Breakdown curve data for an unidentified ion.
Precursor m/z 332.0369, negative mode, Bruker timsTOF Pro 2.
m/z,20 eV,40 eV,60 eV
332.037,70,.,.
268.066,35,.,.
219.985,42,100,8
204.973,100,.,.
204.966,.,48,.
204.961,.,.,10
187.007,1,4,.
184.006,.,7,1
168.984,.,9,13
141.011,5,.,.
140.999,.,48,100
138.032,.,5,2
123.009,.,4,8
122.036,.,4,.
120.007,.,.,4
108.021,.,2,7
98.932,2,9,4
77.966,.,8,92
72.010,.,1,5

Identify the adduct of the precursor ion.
[M-H]-
Best-fit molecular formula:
C13H16ClNO5S
Substance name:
2-(2-chloro-4-methoxybenzenesulfonamido)-4-methylpent-4-enoic acid
Structure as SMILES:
C=C(C)CC(NS(=O)(=O)c1ccc(OC)cc1Cl)C(=O)O
